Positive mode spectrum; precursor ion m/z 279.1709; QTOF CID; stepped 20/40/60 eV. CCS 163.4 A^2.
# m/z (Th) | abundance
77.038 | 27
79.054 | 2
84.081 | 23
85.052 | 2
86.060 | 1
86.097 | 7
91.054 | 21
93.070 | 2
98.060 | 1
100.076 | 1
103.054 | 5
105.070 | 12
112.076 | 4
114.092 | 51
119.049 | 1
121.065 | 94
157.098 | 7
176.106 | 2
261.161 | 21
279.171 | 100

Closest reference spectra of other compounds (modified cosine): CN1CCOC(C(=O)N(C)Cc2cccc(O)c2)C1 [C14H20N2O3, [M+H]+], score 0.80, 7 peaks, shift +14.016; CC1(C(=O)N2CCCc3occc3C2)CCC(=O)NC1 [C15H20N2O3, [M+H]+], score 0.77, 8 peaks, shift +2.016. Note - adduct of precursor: [M+H]+. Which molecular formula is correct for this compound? C15H22N2O3. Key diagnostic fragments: 91.054 = benzyl/tropylium; 77.038 = phenyl. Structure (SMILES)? C(NC(=O)C1CN(CC)CCO1)c1cccc(CO)c1.
